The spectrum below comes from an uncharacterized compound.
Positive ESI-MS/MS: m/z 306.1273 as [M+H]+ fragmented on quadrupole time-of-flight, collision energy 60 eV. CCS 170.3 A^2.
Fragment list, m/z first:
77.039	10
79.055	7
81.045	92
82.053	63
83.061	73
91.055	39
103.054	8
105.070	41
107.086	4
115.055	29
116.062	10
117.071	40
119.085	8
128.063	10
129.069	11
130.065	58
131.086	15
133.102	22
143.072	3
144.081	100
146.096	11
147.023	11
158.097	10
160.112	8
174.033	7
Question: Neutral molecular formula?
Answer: C15H19N3O2S
Question: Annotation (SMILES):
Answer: Cc1cc(C)c2c(c1)CN(S(=O)(=O)c1ccnn1C)CC2
Question: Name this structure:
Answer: 5,7-dimethyl-2-[(1-methyl-1H-pyrazol-5-yl)sulfonyl]-1,2,3,4-tetrahydroisoquinoline
